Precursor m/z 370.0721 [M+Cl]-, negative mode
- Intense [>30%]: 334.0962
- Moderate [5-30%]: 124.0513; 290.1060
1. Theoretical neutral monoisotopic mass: 335.1037
2. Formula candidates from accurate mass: C14H14FN5O4 (-0.8 ppm), C16H18ClN3O3 (-2.9 ppm), C8H23FN5O2PS2 (+3.6 ppm), C8H20Cl2FN7O2 (-3.8 ppm); 35 CHNOPSFCl formulas within 5 ppm
3. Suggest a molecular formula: C16H18ClN3O3
4. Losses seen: ClH (hydrogen chloride) to 334.0962
5. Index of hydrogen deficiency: 9
6. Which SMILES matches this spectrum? CC(C)(Cc1ccccc1Cl)NC(=O)Cn1ccc(C(=O)O)n1
7. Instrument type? Orbitrap ID-X
8. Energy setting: NCE 20
